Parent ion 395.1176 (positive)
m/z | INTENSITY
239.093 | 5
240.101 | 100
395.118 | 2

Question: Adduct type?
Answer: [M+H]+
Question: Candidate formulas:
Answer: C20H18N4O3S (+0.9 ppm), C18H20F2N4S2 (+1.5 ppm), C18H20FN2O5P (+2.4 ppm); 91 CHNOPSFCl formulas within 5 ppm
Question: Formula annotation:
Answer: C20H18N4O3S
Question: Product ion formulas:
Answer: 239.093 C13H11N4O+
Question: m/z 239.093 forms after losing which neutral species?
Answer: C7H8O2S
Question: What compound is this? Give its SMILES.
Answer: Cc1ccc(S(=O)(=O)c2c(Nc3ccccc3)[nH]n3c(=O)cc(C)nc23)cc1
Question: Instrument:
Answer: Orbitrap ID-X
Question: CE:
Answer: NCE 30
